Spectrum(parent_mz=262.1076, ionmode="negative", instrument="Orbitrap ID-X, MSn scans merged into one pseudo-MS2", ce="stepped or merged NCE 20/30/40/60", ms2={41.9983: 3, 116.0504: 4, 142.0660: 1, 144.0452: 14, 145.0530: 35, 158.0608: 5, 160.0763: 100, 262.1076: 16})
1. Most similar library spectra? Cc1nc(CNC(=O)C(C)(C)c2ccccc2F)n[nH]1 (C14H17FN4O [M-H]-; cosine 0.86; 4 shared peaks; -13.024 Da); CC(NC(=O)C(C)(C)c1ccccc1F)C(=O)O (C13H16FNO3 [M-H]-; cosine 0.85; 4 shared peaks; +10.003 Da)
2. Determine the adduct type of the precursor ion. [M-H]-
3. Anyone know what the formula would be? C14H17NO4
4. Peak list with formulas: 160.0763 C10H10NO-, 145.0530 C9H7NO-, 144.0452 C9H6NO-
5. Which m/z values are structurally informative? 41.9983 = cyanate
6. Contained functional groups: carboxylic acid, lactam, alcohol, benzene ring
7. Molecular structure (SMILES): CC(O)(CN1C(=O)C(C)(C)c2ccccc21)C(=O)O
